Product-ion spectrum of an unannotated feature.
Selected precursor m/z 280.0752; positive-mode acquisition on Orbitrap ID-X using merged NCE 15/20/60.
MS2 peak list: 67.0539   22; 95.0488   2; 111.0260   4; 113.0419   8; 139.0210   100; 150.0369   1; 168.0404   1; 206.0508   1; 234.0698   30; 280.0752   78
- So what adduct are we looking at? [M+H]+
- Deduce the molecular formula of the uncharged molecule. C12H13N3O3S
- Structure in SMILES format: Cc1cc(C(=O)Nc2cnn(CC(=O)O)c2)sc1C
